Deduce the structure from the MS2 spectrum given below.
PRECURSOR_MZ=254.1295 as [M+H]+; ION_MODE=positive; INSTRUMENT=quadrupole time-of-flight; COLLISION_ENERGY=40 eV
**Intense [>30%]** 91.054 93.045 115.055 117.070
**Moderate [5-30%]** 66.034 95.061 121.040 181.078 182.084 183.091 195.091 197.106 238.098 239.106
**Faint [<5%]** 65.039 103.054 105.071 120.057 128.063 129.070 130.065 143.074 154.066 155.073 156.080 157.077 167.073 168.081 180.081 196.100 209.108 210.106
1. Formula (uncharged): C15H15N3O
2. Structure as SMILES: Cc1cnc(C(=O)NCC2Cc3ccccc32)cn1
